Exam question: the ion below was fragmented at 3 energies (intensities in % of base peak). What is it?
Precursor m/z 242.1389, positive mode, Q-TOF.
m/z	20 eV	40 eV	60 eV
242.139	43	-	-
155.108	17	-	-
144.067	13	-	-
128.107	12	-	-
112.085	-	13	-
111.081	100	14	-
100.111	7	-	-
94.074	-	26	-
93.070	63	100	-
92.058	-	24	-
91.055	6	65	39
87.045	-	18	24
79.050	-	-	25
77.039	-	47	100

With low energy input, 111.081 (C7H11O+) is the prominent product ion; with high energy input, 77.039 (C6H5+) is.
Adduct	[M+H-H2O]+
Fragments	155.108 C9H15O2+, 144.067 C6H10NO3+, 128.107 C7H14NO+, 111.081 C7H11O+, 93.070 C7H9+, 91.055 C7H7+, 87.045 C4H7O2+, 77.039 C6H5+
Formula	C12H21NO5
Smiles	CC(C)CC(CNC(=O)C1COCCO1)C(=O)O
Name	2-{[(1,4-dioxan-2-yl)formamido]methyl}-4-methylpentanoic acid
